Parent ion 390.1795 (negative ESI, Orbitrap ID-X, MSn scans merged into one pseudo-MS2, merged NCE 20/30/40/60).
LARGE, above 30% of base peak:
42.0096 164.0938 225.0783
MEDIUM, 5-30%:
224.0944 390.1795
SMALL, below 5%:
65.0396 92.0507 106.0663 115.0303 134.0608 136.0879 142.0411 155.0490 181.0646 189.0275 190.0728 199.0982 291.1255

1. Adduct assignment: [M-H]-
2. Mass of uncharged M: 391.1869
3. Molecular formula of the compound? C19H21N9O
4. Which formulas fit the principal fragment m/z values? 225.0783 C12H9N4O-; 224.0944 C12H10N5-; 199.0982 C11H11N4-; 164.0938 C7H10N5-; 65.0396 C5H5-
5. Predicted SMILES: CC1=C(C(=O)Nc2cccc(-c3n[nH]c(C4CC4)n3)c2)C(C)n2nnnc2N1C
